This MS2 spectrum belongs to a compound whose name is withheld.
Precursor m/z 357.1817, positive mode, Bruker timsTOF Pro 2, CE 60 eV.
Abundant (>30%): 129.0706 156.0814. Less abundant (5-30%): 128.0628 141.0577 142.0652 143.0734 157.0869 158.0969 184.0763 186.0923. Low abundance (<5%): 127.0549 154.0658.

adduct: [M+H]+
formula: C20H24N2O4
smiles: C(CC(=O)O)N(C(=O)c1cc2cc(C)ccc2nc1C)C1CCOCC1
